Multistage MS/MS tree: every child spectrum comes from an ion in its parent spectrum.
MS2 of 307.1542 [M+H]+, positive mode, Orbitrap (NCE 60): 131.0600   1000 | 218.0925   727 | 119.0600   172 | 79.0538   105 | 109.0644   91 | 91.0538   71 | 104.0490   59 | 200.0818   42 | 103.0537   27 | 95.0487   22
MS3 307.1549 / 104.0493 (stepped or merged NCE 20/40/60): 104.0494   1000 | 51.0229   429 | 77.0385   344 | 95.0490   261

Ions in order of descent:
C18H19N4O+, minus C11H13N3O gives C7H6N+
1. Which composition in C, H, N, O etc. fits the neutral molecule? C18H18N4O
2. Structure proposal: Cc1ccc(-n2nc(C(=O)N(C)c3ccccc3)nc2C)cc1
